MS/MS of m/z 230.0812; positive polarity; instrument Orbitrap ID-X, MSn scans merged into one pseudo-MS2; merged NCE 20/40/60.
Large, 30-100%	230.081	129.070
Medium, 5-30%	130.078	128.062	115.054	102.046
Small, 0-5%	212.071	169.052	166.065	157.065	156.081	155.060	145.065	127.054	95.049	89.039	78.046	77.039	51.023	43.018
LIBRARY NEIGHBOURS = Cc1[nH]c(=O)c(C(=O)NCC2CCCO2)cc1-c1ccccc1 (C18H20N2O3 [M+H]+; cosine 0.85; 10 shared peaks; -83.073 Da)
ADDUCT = [M+H]+
FORMULA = C13H11NO3
FRAGMENTS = 212.071 C13H10NO2+, 156.081 C11H10N+, 78.046 C6H6+
NEUTRAL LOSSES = H2O (water) to 212.071
SMILES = Cc1[nH]c(=O)c(C(=O)O)cc1-c1ccccc1
